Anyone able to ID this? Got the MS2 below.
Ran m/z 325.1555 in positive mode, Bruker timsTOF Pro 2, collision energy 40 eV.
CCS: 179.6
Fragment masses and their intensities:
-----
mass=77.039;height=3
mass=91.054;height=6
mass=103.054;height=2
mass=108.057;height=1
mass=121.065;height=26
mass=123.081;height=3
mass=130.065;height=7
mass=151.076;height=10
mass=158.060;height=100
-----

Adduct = [M+H]+
Precursor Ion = C19H21N2O3+
Fragments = 158.060 C10H8NO+; 151.076 C9H11O2+; 130.065 C9H8N+; 123.081 C8H11O+; 121.065 C8H9O+; 91.054 C7H7+
Formula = C19H20N2O3
Groups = amide; methoxy; benzene ring; indole
Smiles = COc1ccc(OC)c(CNC(=O)c2cn(C)c3ccccc23)c1
